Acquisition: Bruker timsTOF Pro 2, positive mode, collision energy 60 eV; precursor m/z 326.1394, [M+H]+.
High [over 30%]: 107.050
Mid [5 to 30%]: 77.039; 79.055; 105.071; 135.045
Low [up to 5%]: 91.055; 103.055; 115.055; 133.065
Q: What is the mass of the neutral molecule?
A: 325.1314
Q: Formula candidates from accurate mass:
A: C19H19NO4 (+2.2 ppm), C14H28ClNOS2 (+6.3 ppm), C9H18ClF2N9 (-6.3 ppm), C10H18F3N7S (+7.6 ppm), C12H24FN3O2S2 (+8.4 ppm); 44 CHNOPSFCl formulas within 10 ppm
Q: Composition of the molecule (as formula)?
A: C19H19NO4
Q: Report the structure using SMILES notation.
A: CN(Cc1ccc(C(=O)O)cc1)C(=O)C1CCOc2ccccc21
